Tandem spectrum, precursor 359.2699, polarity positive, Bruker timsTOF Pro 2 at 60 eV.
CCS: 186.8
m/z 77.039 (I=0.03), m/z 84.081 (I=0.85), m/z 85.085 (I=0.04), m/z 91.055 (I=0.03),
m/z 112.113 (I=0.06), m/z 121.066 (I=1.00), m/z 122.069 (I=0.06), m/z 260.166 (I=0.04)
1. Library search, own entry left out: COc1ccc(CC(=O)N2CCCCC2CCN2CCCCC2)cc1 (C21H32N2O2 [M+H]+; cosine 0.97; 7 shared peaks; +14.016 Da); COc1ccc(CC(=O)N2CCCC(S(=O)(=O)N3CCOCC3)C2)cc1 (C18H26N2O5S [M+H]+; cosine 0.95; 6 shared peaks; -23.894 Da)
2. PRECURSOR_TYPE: [M+H]+
3. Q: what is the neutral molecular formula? C22H34N2O2
4. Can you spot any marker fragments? 121.066 = methoxybenzyl; 91.055 = benzyl/tropylium; 84.081 = tetrahydropyridinium (piperidine type); 77.039 = phenyl
5. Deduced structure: COc1ccc(CC(=O)N2CCCCC2CCN2CCCCCC2)cc1
